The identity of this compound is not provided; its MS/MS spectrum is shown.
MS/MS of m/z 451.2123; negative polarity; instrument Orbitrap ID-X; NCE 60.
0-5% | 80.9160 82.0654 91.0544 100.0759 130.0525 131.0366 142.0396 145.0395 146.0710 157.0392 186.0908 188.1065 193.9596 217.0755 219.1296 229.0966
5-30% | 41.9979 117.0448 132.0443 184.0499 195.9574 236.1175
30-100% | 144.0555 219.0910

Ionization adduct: [M-H]-. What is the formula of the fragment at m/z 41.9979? CNO-. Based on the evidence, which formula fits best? C28H28N4O2. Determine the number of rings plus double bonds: 17. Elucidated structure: c12ccccc1[nH]c(C(Cc1ccccc1)NC(=O)C(C(C)C)N1Cc3ccccc3C1=O)n2.
